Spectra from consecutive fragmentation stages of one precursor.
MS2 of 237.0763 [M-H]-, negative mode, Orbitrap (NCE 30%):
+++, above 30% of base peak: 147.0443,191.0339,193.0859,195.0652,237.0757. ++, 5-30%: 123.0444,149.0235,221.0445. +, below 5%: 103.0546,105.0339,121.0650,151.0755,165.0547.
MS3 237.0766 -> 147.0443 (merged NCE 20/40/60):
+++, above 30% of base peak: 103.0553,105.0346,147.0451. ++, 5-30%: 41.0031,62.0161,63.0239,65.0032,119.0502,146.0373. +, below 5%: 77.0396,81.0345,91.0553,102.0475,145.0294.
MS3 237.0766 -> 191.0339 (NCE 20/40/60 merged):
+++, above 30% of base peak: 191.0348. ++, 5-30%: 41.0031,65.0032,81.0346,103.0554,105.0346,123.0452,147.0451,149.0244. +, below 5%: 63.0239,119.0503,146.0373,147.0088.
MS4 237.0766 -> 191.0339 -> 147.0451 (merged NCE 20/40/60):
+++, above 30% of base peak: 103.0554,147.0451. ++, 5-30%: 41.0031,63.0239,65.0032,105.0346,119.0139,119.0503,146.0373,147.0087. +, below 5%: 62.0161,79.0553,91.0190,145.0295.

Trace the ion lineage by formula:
C12H13O5- -(C3H6O3)-> C9H7O2-
C12H13O5- -(C2H6O)-> C10H7O4- -(CO2)-> C9H7O2-
Suggest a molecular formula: C12H14O5. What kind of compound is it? Organooxygen compounds. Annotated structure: CCOC(=O)Cc1cc(O)cc(O)c1C(C)=O. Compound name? Curvulin.
